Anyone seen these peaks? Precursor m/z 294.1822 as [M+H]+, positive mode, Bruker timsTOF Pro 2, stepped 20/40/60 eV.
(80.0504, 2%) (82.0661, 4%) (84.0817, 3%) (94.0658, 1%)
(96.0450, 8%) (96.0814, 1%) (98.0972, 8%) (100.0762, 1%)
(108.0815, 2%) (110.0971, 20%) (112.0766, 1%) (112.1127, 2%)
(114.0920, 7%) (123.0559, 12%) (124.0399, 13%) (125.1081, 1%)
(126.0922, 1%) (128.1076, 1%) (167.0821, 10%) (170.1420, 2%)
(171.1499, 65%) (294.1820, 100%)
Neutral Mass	293.1739
Candidate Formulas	C14H28ClNO3 (-2.9 ppm), C15H23N3O3 (+3.3 ppm), C15H23F4N (-5.9 ppm), C10H24ClN7O (+6.3 ppm), C15H26ClF2N (+9.3 ppm); 14 CHNOPSFCl formulas within 10 ppm
Formula	C15H23N3O3
Diagnostic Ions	84.0817 = tetrahydropyridinium (piperidine type)
Smiles	CCN1CCC2OCCN(C(=O)Cc3cc(C)on3)C2C1
